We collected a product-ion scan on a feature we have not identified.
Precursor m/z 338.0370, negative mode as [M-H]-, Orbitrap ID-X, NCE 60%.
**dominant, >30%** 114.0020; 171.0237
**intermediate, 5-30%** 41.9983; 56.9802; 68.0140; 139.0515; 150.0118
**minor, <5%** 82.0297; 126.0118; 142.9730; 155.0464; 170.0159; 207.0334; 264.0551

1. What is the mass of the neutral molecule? 339.0444
2. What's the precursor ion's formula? C14H13ClN3O3S-
3. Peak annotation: 171.0237 C6H7N2O2S-, 139.0515 C6H7N2O2-, 56.9802 C2HS-
4. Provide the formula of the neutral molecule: C14H14ClN3O3S
5. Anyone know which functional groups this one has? amide; thioether; benzene ring; pyrimidine; aryl chloride
6. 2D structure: C(=O)(CSc1cc(=O)n(C)c(=O)n1C)Nc1ccc(Cl)cc1
